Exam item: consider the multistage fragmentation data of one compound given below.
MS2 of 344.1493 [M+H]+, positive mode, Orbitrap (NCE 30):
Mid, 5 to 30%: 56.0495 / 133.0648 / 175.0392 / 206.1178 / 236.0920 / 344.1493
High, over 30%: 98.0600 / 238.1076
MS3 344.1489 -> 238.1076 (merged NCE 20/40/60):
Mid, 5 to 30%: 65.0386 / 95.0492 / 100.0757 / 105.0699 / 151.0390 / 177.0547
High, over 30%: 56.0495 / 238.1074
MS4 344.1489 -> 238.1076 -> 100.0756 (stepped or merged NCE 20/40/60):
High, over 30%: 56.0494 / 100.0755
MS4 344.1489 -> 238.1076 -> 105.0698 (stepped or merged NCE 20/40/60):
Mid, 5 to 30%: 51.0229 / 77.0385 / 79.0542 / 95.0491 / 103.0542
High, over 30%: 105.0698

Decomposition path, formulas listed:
C19H22NO5+ -(C7H6O)-> C12H16NO4+ -(C7H6O3)-> C5H10NO+
C19H22NO5+ -(C7H6O)-> C12H16NO4+ -(C4H7NO4)-> C8H9+
FORMULA: C19H21NO5
SMILES: O=C(O)c1ccc(OCC(O)CN2CCOc3ccccc3C2)cc1
